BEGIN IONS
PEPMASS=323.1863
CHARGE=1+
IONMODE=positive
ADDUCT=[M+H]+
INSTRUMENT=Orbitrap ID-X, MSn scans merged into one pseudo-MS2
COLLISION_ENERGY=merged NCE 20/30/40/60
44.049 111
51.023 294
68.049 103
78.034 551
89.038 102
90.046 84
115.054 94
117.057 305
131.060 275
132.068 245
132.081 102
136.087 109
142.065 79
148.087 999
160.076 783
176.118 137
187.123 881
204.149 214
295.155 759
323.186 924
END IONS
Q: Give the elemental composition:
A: C19H22N4O
Q: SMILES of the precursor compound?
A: O=c1cccc2n1CC1CC2CN(c2cc(C3CCC3)ncn2)C1
